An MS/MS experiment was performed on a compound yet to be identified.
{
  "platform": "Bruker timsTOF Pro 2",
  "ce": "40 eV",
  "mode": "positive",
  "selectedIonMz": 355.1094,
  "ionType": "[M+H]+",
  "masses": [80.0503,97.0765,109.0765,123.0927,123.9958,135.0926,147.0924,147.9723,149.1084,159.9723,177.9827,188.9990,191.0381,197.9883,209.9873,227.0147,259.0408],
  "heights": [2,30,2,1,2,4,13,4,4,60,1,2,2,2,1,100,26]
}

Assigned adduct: [M+H]+. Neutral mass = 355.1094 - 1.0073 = 354.1021 Da.
The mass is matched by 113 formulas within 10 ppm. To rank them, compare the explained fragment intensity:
C12H15FN8O2S -0.4 ppm, 100%
C11H17ClF2N6O3 +0.7 ppm, 100%
C16H20Cl2N4O +2.0 ppm, 100%
Candidate C16H20Cl2N4O preferred (+2.0 ppm, RDBE 8); candidates such as C12H15FN8O2S achieve the same coverage only with more heteroatom kinds.
Fragment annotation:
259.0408 C11H13Cl2N2O+, loss of C5H8N2
227.0147 C10H9Cl2N2+, loss of C6H12N2O
159.9723 C6H4Cl2N+, loss of C10H17N3O
147.9723 C5H4Cl2N+, loss of C11H17N3O
147.0924 C9H11N2+, loss of C7H10Cl2N2O
97.0765 C5H9N2+, loss of C11H12Cl2N2O
Structure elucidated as COC1CC(c2nc(C)c(C)[nH]2)N(Cc2ncc(Cl)cc2Cl)C1; its formula is C16H20Cl2N4O.
